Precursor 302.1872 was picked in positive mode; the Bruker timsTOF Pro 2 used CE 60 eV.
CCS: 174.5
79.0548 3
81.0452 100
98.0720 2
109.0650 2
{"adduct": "[M+H]+", "candidate_formulas": "C10H23N9S (+0.7 ppm), C17H23N3O2 (+3.0 ppm), C12H23F4N3O (+7.3 ppm), C10H20FN9O (+8.1 ppm); 16 CHNOPSFCl formulas within 10 ppm", "formula": "C17H23N3O2", "rdbe": "8", "smiles": "O=C1CC2(CCCC2)C(=O)N1Cc1ccn(C2CCCC2)n1"}
